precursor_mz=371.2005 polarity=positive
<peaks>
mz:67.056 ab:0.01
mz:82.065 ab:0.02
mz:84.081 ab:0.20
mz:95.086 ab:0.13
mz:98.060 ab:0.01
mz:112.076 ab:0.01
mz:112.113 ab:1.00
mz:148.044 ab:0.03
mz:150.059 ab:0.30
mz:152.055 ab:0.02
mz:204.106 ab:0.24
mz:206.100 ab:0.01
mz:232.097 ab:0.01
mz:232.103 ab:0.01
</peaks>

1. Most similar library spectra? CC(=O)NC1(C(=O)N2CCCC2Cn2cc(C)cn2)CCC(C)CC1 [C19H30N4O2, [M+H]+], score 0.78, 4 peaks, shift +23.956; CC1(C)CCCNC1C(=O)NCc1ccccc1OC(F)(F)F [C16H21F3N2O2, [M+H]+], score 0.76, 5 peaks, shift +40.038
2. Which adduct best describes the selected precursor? [M+H-H2O]+
3. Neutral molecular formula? C18H32N2O5S
4. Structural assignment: CCCCS(=O)(=O)N1CCC(C(=O)NC2(C(=O)O)CCC(C)CC2)CC1
5. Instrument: Bruker timsTOF Pro 2
6. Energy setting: 40 eV
7. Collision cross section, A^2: 186.3
